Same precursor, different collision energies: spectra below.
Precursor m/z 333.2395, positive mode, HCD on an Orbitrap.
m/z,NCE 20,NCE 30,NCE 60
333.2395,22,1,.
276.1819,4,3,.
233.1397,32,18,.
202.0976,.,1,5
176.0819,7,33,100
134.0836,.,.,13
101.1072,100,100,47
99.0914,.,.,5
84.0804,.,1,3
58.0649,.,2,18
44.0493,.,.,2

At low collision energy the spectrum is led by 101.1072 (C5H13N2+); at high energy, 176.0819 (C9H10N3O+) takes over.
adduct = [M+H]+
fragments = 233.1397 C12H17N4O+, 176.0819 C9H10N3O+, 134.0836 C8H10N2+, 101.1072 C5H13N2+, 58.0649 C3H8N+
formula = C17H28N6O
smiles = c1c(CNC(=O)N2CCN(C)CC2)ccnc1N1CCN(C)CC1
